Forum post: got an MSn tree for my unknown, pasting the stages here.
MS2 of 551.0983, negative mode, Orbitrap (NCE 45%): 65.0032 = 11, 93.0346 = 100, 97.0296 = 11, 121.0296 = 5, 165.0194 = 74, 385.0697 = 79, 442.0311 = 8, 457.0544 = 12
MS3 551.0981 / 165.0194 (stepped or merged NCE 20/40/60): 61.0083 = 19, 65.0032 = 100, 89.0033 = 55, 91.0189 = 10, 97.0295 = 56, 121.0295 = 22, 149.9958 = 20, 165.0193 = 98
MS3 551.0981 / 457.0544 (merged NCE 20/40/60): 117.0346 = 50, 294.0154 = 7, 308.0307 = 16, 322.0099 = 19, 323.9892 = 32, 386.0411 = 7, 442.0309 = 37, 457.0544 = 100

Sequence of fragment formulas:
C31H19O10-, minus C6H6O gives C25H13O9-
Precursor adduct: [M-H]-. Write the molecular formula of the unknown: C31H20O10. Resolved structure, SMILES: COc1cc(O)c2c(=O)c(-c3c(O)cc(O)c4c(=O)cc(-c5ccc(O)cc5)oc34)c(-c3ccc(O)cc3)oc2c1.
